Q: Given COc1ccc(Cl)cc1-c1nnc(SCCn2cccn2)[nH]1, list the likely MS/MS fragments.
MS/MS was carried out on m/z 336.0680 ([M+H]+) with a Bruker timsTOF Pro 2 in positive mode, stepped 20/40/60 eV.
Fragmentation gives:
| ProductMz | Height | label |
| ---: | ---: | ---: |
| 336.069 | 17 | C14H15ClN5OS+ |
| 268.032 | 100 | C11H11ClN3OS+ |
| 253.008 | 53 | C10H8ClN3OS+ |
| 252.000 | 31 | C10H7ClN3OS+ |
| 168.021 | 7 |  |
| 154.005 | 7 |  |
| 152.998 | 11 |  |
| 141.011 | 7 | C7H6ClO+ |
| 95.061 | 7 | C5H7N2+ |
